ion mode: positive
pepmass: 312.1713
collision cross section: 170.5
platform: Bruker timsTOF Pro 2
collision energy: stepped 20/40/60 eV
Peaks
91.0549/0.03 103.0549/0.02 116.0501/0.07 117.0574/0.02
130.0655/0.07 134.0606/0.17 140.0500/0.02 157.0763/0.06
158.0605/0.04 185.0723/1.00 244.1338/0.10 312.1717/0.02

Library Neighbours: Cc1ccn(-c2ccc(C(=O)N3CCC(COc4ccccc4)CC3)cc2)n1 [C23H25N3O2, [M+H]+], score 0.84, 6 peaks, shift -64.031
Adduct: [M+H]+
Formula: C18H21N3O2
Fragments: 244.1338 C15H18NO2+, 185.0723 C11H9N2O+, 157.0763 C10H9N2+, 134.0606 C8H8NO+, 116.0501 C8H6N+
Diagnostic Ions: 91.0549 = benzyl/tropylium
Smiles: O=C(c1ccccc1Cn1cccn1)N1C2CCC1C(CO)C2
